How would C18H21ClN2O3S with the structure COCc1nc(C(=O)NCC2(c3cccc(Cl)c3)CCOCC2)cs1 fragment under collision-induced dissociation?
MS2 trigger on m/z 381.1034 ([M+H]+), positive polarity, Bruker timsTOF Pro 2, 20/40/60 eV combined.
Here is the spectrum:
# INTENSE, over 30%
125.016 155.028 156.012 381.104
# MODERATE, 5 to 30%
124.993 126.004 128.062 129.070 130.078 139.031 141.012 163.032 165.047 173.038 195.058 320.052
